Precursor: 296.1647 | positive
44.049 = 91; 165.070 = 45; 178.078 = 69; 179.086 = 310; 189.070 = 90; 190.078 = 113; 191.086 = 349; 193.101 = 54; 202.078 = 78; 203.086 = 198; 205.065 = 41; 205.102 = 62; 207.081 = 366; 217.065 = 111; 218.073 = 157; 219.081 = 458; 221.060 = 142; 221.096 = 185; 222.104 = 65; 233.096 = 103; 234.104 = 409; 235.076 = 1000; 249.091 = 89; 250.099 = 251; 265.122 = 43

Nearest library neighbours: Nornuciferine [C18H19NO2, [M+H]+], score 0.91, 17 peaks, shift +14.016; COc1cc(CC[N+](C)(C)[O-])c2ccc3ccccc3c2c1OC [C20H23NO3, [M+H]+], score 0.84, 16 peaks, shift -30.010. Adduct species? [M+H]+. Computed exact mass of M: 295.1572. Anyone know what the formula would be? C19H21NO2. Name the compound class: Aporphines. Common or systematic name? Nuciferine. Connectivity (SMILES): c1ccc2c(c1)-c1c(OC)c(OC)cc3c1C(C2)N(C)CC3. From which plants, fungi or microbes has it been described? Nelumbo nucifera, Colubrina faralaotra, Liriodendron tulipifera, among others. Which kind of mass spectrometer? Orbitrap ID-X. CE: NCE 60.
